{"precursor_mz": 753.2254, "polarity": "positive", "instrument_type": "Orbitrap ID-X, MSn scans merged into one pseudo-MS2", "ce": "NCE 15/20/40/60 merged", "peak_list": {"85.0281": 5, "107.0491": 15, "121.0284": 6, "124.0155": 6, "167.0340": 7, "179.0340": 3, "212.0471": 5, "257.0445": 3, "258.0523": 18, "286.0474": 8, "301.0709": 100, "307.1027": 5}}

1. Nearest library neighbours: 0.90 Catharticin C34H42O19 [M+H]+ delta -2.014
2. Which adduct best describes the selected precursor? [M+H]+
3. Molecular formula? C34H40O19
4. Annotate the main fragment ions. 307.1027 C12H19O9+, 301.0709 C16H13O6+, 286.0474 C15H10O6+, 258.0523 C14H10O5+, 167.0340 C8H7O4+, 124.0155 C6H4O3+, 121.0284 C7H5O2+, 107.0491 C7H7O+
5. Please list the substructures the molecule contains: carboxylic acid, ester, phenol, alcohol, methoxy, glycoside, benzene ring
6. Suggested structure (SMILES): COc1cc(O)c2c(=O)c(OC3OC(COC(=O)CC(C)(O)CC(=O)O)C(OC4OC(C)C(O)C(O)C4O)C(O)C3O)c(-c3ccc(O)cc3)oc2c1
